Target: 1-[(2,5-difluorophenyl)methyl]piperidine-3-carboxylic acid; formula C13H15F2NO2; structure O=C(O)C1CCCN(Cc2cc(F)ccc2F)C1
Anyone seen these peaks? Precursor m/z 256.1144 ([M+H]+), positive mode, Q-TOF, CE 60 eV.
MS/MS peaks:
strong (>30%): 127.036 [C7H5F2+] 101.020
medium (5-30%): 107.030 [C7H4F+]
weak (<5%): 77.038 [C6H5+] 77.020 81.013 75.004
Collision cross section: 154.2
